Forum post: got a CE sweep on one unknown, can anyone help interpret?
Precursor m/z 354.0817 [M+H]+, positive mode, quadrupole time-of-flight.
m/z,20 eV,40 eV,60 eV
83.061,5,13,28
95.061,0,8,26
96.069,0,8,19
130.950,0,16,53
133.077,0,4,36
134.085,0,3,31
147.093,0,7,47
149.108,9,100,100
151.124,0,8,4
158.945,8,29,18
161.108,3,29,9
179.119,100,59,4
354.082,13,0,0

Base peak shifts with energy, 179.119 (C10H15N2O+) first, then 149.108 (C9H13N2+) at the top of the ramp.
1. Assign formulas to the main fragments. 179.119 C10H15N2O+, 161.108 C10H13N2+, 158.945 C5H4BrO+, 149.108 C9H13N2+, 147.093 C9H11N2+, 134.085 C8H10N2+, 133.077 C8H9N2+, 130.950 C4H4Br+
2. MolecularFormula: C15H20BrN3O2
3. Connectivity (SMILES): N(Cc1ccc(Br)o1)C(c1nccn1C)C1CCOCC1
4. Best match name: [(5-bromofuran-2-yl)methyl][(1-methyl-1H-imidazol-2-yl)(oxan-4-yl)methyl]amine
